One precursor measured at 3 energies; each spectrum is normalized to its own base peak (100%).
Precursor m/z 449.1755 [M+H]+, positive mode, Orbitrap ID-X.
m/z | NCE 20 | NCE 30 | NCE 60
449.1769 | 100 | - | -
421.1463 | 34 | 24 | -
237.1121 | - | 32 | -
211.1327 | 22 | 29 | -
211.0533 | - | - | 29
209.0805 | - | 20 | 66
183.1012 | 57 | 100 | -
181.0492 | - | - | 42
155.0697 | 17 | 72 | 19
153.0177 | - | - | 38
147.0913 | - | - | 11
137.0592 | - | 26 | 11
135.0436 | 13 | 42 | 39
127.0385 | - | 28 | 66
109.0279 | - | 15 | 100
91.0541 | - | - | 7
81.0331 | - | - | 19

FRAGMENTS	421.1463 C20H25N2O6S+; 237.1121 C13H17O4+; 211.1327 C12H19O3+; 211.0533 C9H11N2O2S+; 209.0805 C11H13O4+; 183.1012 C10H15O3+; 147.0913 C9H11N2+
FORMULA	C22H28N2O6S
SMILES	CCOc1cc(C(=O)Nc2ccc(N3CCCS3(=O)=O)cc2)cc(OCC)c1OCC
